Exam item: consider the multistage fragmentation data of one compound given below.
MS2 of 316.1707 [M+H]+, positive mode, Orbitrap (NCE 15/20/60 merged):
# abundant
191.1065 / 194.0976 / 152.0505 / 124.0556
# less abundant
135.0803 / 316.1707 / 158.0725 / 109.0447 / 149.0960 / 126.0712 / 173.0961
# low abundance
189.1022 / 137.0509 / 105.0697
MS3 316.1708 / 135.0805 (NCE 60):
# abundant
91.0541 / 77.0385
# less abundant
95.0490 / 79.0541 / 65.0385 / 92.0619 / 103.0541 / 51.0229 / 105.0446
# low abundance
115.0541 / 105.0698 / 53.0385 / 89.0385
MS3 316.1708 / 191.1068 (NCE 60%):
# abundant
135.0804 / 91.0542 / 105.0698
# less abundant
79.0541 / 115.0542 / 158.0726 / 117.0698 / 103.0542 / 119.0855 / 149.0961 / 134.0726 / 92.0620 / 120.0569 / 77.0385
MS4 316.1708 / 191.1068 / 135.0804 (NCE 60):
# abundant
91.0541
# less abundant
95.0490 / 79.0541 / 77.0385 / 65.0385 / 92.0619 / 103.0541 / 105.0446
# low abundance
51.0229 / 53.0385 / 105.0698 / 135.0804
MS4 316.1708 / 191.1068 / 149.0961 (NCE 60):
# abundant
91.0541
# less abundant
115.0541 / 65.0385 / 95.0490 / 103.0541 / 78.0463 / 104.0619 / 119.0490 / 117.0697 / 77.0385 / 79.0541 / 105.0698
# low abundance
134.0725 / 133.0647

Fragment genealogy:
C19H23FNO2+, minus C10H12FNO gives C9H11O+
C19H23FNO2+, minus C7H8FN gives C12H15O2+, minus C3H4O gives C9H11O+
C19H23FNO2+, minus C7H8FN gives C12H15O2+, minus C2H2O gives C10H13O+
Which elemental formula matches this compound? C19H22FNO2. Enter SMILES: COc1ccc(CCCC(=O)Nc2cccc(F)c2C)c(C)c1.
